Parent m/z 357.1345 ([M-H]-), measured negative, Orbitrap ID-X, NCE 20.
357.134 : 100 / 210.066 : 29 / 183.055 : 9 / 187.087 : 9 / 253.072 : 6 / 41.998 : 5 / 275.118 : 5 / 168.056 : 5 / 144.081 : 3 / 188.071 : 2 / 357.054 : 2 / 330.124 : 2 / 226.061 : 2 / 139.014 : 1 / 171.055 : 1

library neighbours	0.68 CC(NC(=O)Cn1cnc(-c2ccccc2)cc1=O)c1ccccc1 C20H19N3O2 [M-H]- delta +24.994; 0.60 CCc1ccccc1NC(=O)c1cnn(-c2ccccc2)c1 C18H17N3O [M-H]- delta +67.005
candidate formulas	C16H18F4N4O (+0.3 ppm), C21H18N4O2 (-3.3 ppm), C13H20ClFN8O (-4.2 ppm); 41 CHNOPSFCl formulas within 5 ppm
formula	C21H18N4O2
smiles	O=C(Cc1nnc(-c2ccc3ncccc3c2)o1)NCCc1ccccc1
